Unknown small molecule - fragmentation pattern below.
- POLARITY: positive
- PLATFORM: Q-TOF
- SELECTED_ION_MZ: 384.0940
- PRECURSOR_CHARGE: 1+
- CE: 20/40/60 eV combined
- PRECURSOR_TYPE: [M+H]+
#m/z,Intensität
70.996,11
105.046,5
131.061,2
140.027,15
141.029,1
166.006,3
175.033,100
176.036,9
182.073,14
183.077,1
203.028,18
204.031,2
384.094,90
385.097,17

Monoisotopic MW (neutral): 383.0859. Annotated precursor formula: C20H19ClN3OS+. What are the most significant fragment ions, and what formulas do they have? 203.028 C10H7N2OS+, 175.033 C9H7N2S+, 140.027 C7H7ClN+. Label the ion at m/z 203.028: C10H7N2OS+. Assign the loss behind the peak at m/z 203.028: C10H12ClN. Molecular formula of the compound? C20H18ClN3OS. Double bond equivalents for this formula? 13. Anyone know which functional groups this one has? amide; benzene ring; pyridine; thiazole; aryl chloride. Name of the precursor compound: 1-(7-chloro-2,3,4,5-tetrahydro-1H-1-benzazepin-1-yl)-2-[2-(pyridin-3-yl)-1,3-thiazol-4-yl]ethan-1-one. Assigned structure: O=C(Cc1csc(-c2cccnc2)n1)N1CCCCc2cc(Cl)ccc21.
